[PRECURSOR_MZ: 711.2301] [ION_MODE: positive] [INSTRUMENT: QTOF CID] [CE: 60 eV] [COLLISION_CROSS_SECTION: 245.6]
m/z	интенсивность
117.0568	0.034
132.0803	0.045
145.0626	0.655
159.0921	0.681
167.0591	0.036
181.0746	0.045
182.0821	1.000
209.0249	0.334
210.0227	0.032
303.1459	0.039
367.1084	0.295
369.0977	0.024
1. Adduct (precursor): [2M+Na]+
2. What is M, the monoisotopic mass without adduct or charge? 344.1195
3. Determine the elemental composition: C18H20N2O3S
4. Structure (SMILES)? c1cc2[nH]ccc2cc1N(CC)S(=O)(=O)Cc1cccc(OC)c1
5. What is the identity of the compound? N-ethyl-N-(1H-indol-5-yl)-1-(3-methoxyphenyl)methanesulfonamide
